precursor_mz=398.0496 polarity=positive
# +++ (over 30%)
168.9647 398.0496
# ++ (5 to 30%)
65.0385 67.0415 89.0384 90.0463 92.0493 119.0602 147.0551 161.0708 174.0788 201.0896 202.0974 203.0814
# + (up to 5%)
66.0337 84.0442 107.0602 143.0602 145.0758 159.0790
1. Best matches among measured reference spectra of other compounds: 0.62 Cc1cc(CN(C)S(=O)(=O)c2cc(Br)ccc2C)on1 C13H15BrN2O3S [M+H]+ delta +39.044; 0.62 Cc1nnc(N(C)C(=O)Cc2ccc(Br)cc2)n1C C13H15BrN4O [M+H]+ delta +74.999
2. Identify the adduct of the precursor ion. [M+H]+
3. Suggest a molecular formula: C19H16BrN3O2
4. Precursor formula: C19H17BrN3O2+
5. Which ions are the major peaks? 202.0974 C11H12N3O+; 201.0896 C11H11N3O+; 168.9647 C7H6Br+; 159.0790 C9H9N3+; 145.0758 C9H9N2+; 92.0493 C6H6N+; 90.0463 C7H6+; 89.0384 C7H5+
6. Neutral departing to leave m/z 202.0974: C8H5BrO
7. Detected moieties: amide, benzene ring, aryl bromide
8. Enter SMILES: Brc1ccc(CC(=O)Nc2ccc(-c3ccc(=O)n(C)n3)cc2)cc1
9. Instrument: Orbitrap ID-X, MSn scans merged into one pseudo-MS2
10. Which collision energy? NCE 20/40/60 merged
